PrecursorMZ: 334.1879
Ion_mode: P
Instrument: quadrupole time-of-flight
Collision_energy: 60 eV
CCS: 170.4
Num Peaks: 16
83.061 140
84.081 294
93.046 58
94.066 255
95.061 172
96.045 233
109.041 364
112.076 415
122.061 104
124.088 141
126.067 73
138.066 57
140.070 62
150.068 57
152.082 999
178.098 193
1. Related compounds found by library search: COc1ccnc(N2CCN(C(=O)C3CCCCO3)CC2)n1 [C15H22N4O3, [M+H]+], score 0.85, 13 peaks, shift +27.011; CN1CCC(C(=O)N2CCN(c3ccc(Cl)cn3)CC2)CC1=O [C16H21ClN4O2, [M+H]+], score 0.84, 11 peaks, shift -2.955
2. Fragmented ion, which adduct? [M+H]+
3. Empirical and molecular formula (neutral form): C16H23N5O3
4. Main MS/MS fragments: 178.098 C9H12N3O+, 152.082 C7H10N3O+, 112.076 C6H10NO+, 109.041 C5H5N2O+, 96.045 C5H6NO+, 95.061 C5H7N2+, 94.066 C6H8N+, 84.081 C5H10N+
5. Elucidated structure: C1CN(c2nccc(OC)n2)CCN1C(=O)C1CCN(C)C(=O)C1
6. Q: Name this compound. 4-[4-(4-methoxypyrimidin-2-yl)piperazine-1-carbonyl]-1-methylpiperidin-2-one
